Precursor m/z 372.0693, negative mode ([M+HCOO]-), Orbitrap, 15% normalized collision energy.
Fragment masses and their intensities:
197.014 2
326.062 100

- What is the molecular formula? C13H17N3O3S2
- SMILES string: CCSC1=NCCN1S(=O)(=O)c1ccc(NC(C)=O)cc1
